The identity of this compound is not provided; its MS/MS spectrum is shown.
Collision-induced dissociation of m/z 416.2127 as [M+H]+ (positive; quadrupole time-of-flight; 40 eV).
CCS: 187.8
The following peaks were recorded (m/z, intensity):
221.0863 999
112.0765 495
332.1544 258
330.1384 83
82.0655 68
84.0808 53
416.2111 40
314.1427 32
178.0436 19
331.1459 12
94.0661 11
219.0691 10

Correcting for [M+H]+, the parent compound comes out at 416.2127 - 1.0073 = 415.2054 Da.
Of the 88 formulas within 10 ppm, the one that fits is C21H29N5O2S (+3.0 ppm, RDBE 10).
Sub-formulas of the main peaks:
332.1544 C16H22N5OS+, loss of C5H8O
330.1384 C16H20N5OS+, loss of C5H10O
314.1427 C16H20N5S+, loss of C5H10O2
221.0863 C10H13N4S+, loss of C11H17NO2
112.0765 C6H10NO+, loss of C15H20N4OS
84.0808 C5H10N+, loss of C16H20N4O2S; tetrahydropyridinium (piperidine type)
82.0655 C5H8N+, loss of C16H22N4O2S
The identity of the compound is CC(C)(C)C(=O)N1CCC(C(=O)N2CCN(c3nc4cccnc4s3)CC2)CC1, formula C21H29N5O2S.
